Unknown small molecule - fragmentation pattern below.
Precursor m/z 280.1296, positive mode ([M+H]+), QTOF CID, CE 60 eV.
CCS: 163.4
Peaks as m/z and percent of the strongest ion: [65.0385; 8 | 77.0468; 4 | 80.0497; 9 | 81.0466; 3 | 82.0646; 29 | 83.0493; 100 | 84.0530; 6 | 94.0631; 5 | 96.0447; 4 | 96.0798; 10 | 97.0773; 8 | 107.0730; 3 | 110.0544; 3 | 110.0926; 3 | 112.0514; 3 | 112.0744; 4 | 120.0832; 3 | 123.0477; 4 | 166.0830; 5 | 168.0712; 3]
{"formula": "C13H17N3O4", "smiles": "O=C(N1CCC(c2n[nH]c(=O)o2)CC1)C12CC(CO1)C2"}
